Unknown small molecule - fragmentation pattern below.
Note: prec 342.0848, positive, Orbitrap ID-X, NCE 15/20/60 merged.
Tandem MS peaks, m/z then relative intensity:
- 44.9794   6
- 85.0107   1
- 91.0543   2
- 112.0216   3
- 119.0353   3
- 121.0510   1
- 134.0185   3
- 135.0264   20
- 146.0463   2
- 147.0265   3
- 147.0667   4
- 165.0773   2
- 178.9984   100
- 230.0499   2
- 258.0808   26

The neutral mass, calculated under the [M+H]+ assumption, is 342.0848 - 1.0073 = 341.0775 Da.
The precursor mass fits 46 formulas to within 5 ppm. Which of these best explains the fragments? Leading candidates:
C13H16FN5OS2 -1.5 ppm, 100%
C7H15F4N5O4S -1.7 ppm, 91%
C10H14F3N5O3S +1.7 ppm, 99%
C16H15N5S2 +1.9 ppm, 99%
C8H16F5N5S2 +2.3 ppm, 79%
Tie-break: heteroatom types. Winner C16H15N5S2 (+1.9 ppm, RDBE 12); runner-up C13H16FN5OS2 needs more element kinds.
The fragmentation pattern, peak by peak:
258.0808 C12H12N5S+, loss of C4H4S
178.9984 C9H7S2+, loss of C7H9N5
147.0667 C7H7N4+, loss of C9H9NS2
119.0353 C5H3N4+, loss of C11H13NS2
Parts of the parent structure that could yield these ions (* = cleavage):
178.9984 *C(c1cccs1)c1cccs1
147.0667 *c1ncnc2c1ncn2CC
119.0353 *c1ncnc2c1ncn2*
The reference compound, CCn1cnc2c(NC(c3cccs3)c3cccs3)ncnc21, has the formula C16H15N5S2.
